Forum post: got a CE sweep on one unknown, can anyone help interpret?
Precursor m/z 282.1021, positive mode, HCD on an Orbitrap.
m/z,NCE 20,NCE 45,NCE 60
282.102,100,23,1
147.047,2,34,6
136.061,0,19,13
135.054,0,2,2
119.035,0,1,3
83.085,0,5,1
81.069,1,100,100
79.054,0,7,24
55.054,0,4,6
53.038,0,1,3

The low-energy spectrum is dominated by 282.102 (C11H16N5O2S+), the high-energy spectrum by 81.069 (C6H9+).
Adduct	[M+H]+
Formula	C11H15N5O2S
Smiles	O=S1(=O)CCC(CNc2ncnc3[nH]ncc23)CC1
